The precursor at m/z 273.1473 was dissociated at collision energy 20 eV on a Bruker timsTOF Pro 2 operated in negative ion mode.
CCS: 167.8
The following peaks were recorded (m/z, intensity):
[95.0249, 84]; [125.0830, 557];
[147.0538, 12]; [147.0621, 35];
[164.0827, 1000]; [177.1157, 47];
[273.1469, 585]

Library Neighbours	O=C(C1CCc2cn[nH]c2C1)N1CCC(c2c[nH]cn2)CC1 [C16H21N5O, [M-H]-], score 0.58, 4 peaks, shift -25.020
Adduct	[M-H]-
Formula	C13H18N6O
Rdbe	8
Name	6-{1-[(5-ethyl-1H-1,2,4-triazol-3-yl)methyl]pyrrolidin-2-yl}pyridazin-3-ol
Smiles	CCc1nc(CN2CCCC2c2ccc(O)nn2)n[nH]1
